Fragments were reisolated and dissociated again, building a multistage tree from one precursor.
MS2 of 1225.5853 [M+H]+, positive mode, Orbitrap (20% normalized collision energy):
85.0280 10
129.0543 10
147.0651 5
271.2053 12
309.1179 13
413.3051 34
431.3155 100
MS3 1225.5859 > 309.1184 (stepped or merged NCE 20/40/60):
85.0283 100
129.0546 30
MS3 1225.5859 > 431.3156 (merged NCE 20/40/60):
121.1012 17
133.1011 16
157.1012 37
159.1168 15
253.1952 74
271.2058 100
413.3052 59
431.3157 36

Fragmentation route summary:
C57H93O28+ -(C45H72O19)-> C12H21O9+
formula	C57H92O28
np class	Terpenoids; Steroids; Furostane steroids
smiles	CC1OC(OC2C(CO)OC(OC3CCC4(C)C(=CCC5C4CCC4(C)C5CC5OC6(CCC(C)(COC7OC(CO)C(O)C(O)C7O)O6)C(C)C54)C3)C(OC3OC(CO)C(O)C(OC4OC(CO)C(O)C(O)C4O)C3O)C2O)C(O)C(O)C1O
